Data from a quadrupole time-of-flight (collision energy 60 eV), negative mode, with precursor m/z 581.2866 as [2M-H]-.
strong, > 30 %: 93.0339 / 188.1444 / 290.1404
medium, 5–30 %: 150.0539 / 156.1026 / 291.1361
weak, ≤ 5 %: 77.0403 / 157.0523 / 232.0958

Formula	C16H21NO4
Smiles	O=C(O)CC1CCCN(C(=O)COc2ccccc2)CC1
